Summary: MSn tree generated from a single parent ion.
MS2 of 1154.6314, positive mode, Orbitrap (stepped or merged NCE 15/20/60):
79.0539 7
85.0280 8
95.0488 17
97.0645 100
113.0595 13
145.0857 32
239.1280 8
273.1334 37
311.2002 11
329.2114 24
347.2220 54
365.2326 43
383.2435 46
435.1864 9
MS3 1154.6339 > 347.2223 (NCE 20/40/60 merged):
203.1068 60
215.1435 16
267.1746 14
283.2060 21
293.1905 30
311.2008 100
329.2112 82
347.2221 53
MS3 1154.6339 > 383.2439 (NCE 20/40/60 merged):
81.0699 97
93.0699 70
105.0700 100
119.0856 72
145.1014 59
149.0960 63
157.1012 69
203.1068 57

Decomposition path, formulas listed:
C55H96NO24+ -(C34H65NO20)-> C21H31O4+
C55H96NO24+ -(C34H61NO18)-> C21H35O6+
How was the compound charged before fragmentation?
[M+NH4]+
Which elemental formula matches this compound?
C55H92O24
Q: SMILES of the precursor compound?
C1(O)C(CO)OC(OC2C(C)OC(OC3C(C)OC(OC4C(C)OC(OC5C(C)OC(OC6CCC7(C)C(=CCC8(O)C7C(O)C(O)C7(C)C(C(C)O)CCC87O)C6)CC5OC)CC4OC)CC3OC)C(O)C2OC)C(O)C1O
Natural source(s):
Hoya carnosa
